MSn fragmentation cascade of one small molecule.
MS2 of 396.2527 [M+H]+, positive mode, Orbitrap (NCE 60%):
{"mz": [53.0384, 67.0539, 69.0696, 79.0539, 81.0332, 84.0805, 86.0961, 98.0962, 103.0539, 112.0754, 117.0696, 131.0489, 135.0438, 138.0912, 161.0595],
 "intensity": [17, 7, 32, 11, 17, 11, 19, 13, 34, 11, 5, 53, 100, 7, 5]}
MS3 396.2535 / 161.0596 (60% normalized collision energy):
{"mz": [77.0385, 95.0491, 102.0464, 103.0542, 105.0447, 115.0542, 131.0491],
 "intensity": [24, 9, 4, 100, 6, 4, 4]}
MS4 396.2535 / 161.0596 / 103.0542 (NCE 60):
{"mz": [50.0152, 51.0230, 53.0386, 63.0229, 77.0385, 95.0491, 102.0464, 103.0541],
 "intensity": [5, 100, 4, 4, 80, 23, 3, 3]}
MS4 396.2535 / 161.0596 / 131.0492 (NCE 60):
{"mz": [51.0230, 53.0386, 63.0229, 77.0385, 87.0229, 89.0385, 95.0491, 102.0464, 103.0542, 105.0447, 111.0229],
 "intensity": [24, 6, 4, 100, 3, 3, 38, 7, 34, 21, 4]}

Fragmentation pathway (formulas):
C25H34NO3+, minus C15H25NO gives C10H9O2+, minus C2H2O2 gives C8H7+
C25H34NO3+, minus C15H25NO gives C10H9O2+, minus CH2O gives C9H7O+
FORMULA: C25H33NO3
CLASS: Organoheterocyclic compounds > Benzodioxoles
NAME: Piperchabamide c
SMILES: O=C(C=CC=CCCCCCCC=Cc1ccc2c(c1)OCO2)N1CCCCC1
MAIN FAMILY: Piperaceae
